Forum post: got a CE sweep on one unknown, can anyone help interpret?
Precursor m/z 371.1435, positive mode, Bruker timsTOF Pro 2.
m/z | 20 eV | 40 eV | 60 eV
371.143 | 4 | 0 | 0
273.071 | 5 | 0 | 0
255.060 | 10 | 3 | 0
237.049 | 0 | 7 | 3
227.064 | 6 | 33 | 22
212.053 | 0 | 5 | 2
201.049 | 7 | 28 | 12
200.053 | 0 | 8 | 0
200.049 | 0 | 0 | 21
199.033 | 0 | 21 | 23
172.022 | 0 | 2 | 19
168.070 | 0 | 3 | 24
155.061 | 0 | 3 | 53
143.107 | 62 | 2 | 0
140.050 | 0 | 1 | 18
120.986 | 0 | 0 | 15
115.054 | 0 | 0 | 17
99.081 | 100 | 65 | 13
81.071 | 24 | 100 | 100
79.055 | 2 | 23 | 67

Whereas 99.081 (C6H11O+) is the most intense fragment under gentle conditions, 81.071 (C6H9+) prevails under harsh ones.
{"adduct": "[M+H]+", "fragments": "255.060 C14H11N2OS+, 227.064 C13H11N2S+, 201.049 C11H9N2S+, 199.033 C11H7N2S+, 172.022 C10H6NS+, 143.107 C8H15O2+, 120.986 C5HN2S+, 99.081 C6H11O+", "formula": "C20H22N2O3S", "smiles": "CC(OCC1CCCCO1)C(=O)Nc1sc(-c2ccccc2)cc1C#N", "name": "N-(3-cyano-5-phenylthiophen-2-yl)-2-[(oxan-2-yl)methoxy]propanamide"}
